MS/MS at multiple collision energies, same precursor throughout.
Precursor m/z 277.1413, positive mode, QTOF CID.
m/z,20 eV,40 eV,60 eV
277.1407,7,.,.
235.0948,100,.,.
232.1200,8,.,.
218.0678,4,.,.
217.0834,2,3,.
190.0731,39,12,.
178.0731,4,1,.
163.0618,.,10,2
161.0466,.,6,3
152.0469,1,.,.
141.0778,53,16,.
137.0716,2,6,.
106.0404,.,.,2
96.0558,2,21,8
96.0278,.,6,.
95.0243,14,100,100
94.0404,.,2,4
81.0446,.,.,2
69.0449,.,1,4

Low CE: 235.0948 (C9H11N6O2+) most intense. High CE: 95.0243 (C4H3N2O+) most intense.
Ion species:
[M+H]+
Note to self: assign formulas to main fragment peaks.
235.0948 C9H11N6O2+, 190.0731 C8H8N5O+, 141.0778 C5H9N4O+, 96.0558 C4H6N3+, 95.0243 C4H3N2O+
Which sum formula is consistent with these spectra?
C12H16N6O2
Proposed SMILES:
CC(C)n1nccc1C(=O)Nc1cnn(CC(N)=O)c1
